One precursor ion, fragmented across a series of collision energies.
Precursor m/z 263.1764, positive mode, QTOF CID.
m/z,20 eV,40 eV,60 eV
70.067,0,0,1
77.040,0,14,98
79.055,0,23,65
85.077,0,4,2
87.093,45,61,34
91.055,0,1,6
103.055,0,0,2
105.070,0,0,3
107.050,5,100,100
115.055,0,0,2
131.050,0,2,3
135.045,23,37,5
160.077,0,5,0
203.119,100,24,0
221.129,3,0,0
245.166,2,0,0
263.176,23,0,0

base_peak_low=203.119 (C12H15N2O+); base_peak_high=107.050 (C7H7O+)
Question: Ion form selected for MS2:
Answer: [M+H]+
Question: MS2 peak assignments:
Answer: 203.119 C12H15N2O+, 135.045 C8H7O2+, 107.050 C7H7O+, 87.093 C4H11N2+, 79.055 C6H7+, 77.040 C6H5+
Question: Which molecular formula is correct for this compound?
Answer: C15H22N2O2
Question: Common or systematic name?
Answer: 1-(piperazin-1-yl)-2-[2-(propan-2-yloxy)phenyl]ethan-1-one
Question: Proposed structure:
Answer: C(C)(C)Oc1ccccc1CC(=O)N1CCNCC1
